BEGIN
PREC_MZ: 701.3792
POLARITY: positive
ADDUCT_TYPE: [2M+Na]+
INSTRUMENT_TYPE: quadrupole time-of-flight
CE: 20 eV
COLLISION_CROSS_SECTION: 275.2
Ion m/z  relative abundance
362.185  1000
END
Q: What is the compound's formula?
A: C20H25N3O2
Q: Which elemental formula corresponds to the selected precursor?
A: C40H50N6NaO4+
